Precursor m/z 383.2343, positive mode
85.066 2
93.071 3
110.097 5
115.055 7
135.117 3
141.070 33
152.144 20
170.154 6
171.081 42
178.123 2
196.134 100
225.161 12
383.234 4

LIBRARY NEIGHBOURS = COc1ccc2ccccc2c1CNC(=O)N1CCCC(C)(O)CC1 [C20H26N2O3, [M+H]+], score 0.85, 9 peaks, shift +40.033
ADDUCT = [M+H]+
FORMULA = C23H30N2O3
FRAGMENTS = 196.134 C11H18NO2+, 171.081 C12H11O+, 141.070 C11H9+
SMILES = COc1ccc2ccccc2c1CNC(=O)N1CCC(C2CCCCO2)CC1
NAME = N-[(2-methoxynaphthalen-1-yl)methyl]-4-(oxan-2-yl)piperidine-1-carboxamide
INSTRUMENT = Bruker timsTOF Pro 2
COLLISION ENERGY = stepped 20/40/60 eV
CCS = 197.6
